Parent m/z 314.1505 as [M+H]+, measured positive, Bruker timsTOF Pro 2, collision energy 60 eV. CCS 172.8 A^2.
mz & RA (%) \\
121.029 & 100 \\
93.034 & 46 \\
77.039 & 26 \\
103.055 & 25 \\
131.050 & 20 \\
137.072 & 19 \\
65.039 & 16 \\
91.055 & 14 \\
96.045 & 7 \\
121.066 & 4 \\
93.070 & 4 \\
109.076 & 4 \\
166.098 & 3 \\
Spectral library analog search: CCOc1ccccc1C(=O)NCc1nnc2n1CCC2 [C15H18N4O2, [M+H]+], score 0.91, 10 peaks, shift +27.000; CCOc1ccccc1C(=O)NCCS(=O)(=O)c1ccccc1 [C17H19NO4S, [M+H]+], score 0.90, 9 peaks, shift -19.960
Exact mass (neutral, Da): 313.1426
State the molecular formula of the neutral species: C17H19N3O3
Major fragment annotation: 131.050 C9H7O+, 121.029 C7H5O2+, 103.055 C8H7+, 93.034 C6H5O+, 77.039 C6H5+
What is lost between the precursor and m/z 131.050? C8H13N3O2
What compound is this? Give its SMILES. CCOc1ccccc1C(=O)N1CCc2c(ncn(C)c2=O)C1
